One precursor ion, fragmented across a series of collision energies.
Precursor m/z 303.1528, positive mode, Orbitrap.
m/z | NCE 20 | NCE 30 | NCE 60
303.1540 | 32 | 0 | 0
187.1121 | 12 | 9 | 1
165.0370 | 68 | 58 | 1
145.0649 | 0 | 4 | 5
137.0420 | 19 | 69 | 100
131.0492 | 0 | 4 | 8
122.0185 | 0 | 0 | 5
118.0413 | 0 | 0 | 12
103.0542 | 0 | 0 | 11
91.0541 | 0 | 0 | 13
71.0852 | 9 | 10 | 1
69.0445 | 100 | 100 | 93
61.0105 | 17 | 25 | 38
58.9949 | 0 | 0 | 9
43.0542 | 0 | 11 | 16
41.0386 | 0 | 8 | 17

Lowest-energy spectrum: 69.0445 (C3H5N2+) on top. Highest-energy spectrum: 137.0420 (C8H9S+) on top.
Determine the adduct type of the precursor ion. [M+H]+. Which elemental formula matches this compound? C17H22N2OS. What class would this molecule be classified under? Phenol ethers. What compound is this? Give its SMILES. CCCCCOc1ccccc1C(=CSC)n1ccnc1. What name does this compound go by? Neticonazole.
